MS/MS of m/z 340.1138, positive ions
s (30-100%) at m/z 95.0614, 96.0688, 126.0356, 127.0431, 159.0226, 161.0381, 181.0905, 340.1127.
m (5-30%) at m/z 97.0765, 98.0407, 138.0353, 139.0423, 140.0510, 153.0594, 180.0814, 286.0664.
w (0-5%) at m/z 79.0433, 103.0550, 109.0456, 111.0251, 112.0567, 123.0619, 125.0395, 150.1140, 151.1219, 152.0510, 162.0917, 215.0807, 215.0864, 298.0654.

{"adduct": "[M+H]+", "formula": "C15H18FN3O3S", "fragments": "286.0664 C11H13FN3O3S+; 161.0381 C5H9N2O2S+; 140.0510 C7H7FNO+; 138.0353 C7H5FNO+; 126.0356 C6H5FNO+; 98.0407 C5H5FN+; 97.0765 C5H9N2+; 96.0688 C5H8N2+", "smiles": "C1(COc2ccc(F)cc2NS(=O)(=O)c2c(C)n[nH]c2C)CC1", "name": "N-[2-(cyclopropylmethoxy)-5-fluorophenyl]-3,5-dimethyl-1H-pyrazole-4-sulfonamide", "instrument": "Bruker timsTOF Pro 2", "collision_energy": "stepped 20/40/60 eV", "ccs": "176.9"}
